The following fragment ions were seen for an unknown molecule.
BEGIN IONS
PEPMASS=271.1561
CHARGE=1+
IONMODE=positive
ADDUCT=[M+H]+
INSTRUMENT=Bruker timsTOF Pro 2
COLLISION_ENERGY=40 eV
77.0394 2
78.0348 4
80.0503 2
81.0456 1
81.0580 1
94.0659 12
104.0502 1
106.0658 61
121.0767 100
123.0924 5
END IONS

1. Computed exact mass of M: 270.1481
2. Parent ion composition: C15H19N4O+
3. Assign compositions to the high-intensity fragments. 123.0924 C7H11N2+, 121.0767 C7H9N2+, 106.0658 C7H8N+, 94.0659 C6H8N+, 78.0348 C5H4N+
4. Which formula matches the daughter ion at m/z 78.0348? C5H4N+
5. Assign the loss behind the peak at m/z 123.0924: C8H8N2O
6. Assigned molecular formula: C15H18N4O
7. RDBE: 9
8. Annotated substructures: amide; pyridine; pyrazole
9. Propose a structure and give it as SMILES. O=C(NCCc1ccccn1)C1CCCc2[nH]ncc21
